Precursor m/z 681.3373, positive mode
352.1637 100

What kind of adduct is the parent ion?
[2M+Na]+
Q: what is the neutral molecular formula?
C18H23N3O3
Exercise: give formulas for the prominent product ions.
352.1637 C18H23N3NaO3+
Instrument:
Bruker timsTOF Pro 2
CE:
40 eV
Collision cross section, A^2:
245.6
